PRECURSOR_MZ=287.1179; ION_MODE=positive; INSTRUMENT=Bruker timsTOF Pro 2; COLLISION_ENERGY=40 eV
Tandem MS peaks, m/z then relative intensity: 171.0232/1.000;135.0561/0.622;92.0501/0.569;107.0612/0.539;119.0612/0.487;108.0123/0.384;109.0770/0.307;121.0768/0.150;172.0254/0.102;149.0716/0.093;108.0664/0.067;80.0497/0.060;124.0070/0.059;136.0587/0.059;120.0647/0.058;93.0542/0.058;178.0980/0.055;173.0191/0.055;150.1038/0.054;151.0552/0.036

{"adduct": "[M+H]+", "neutral_mass": "286.1100", "precursor_ion": "C11H19N4O3S+", "fragments": "135.0561 C7H7N2O+, 107.0612 C6H7N2+, 92.0501 C6H6N+", "formula": "C11H18N4O3S", "rdbe": "5", "groups": "amide, sulfonamide, pyridine", "smiles": "Cc1ccc(NC(=O)CN(C)S(=O)(=O)N(C)C)nc1"}
